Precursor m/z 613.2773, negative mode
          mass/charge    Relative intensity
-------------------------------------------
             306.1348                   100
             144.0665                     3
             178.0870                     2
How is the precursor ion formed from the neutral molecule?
[2M-H]-
What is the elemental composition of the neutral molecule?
C16H21NO5
What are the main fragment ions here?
306.1348 C16H20NO5-
Propose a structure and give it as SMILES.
COc1cccc(C(C)C(=O)N2CCC(O)(C(=O)O)CC2)c1
MS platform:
Bruker timsTOF Pro 2
CE:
20/40/60 eV combined
CCS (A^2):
243.9
